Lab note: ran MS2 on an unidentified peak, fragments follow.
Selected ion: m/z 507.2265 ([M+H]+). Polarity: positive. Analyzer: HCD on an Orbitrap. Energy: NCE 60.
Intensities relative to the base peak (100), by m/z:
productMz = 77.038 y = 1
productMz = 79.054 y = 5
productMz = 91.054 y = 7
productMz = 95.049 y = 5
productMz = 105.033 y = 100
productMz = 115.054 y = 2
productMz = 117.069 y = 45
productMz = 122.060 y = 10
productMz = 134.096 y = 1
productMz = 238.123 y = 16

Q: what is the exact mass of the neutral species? 506.2206
Parent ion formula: C32H31N2O4+
Top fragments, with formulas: 238.123 C16H16NO+; 122.060 C7H8NO+; 117.069 C9H9+; 105.033 C7H5O+; 91.054 C7H7+; 79.054 C6H7+
Fragment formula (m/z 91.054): C7H7+
Loss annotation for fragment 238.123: C16H15NO3
Indicative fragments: 105.033 = benzoyl, 91.054 = benzyl/tropylium
What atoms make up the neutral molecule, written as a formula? C32H30N2O4
double_bond_equivalents: 19
What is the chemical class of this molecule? Organic acids and derivatives / Carboxylic acids and derivatives
Which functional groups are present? ester, amide, benzene ring
Structure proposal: c1ccccc1C(=O)NC(Cc1ccccc1)C(=O)OCC(Cc1ccccc1)NC(=O)c1ccccc1
Compound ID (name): Asperphenamate
Occurs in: Penicillium spathulatum, Begonia nantoensis, Penicillium megasporum, Penicillium brevicompactum and others
